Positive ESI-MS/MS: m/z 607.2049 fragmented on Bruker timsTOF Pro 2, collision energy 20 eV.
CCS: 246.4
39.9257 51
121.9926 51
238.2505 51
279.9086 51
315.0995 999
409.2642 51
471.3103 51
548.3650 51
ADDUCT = [2M+Na]+
FORMULA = C14H17ClN4O
FRAGMENTS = 121.9926 C7H3Cl+
SMILES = CN(C)CC(NC(=O)c1cc[nH]n1)c1ccc(Cl)cc1
